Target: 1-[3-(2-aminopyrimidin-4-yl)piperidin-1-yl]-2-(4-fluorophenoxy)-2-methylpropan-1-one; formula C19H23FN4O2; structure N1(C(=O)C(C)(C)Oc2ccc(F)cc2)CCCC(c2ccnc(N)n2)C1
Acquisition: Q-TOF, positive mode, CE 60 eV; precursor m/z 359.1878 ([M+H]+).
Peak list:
over 30%	122.0718, 147.0796, 162.1029, 136.0877, 148.0866, 146.0725, 160.0874, 95.0292
5 to 30%	134.0716, 177.1148, 145.0767, 120.0807, 113.0399, 133.0636, 123.0681, 150.1034, 125.0403, 131.0604, 117.0479, 135.0922
CCS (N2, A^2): 179.5
